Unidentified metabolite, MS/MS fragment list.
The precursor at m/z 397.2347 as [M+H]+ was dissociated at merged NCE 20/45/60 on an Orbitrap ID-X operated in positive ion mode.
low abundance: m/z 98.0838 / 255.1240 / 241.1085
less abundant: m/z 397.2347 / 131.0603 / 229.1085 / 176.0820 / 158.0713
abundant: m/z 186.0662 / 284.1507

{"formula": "C21H28N6O2", "smiles": "CNc1ncnc2cc(C(=O)N3CCN(CC(=O)N4CCCCC4)CC3)ccc12"}
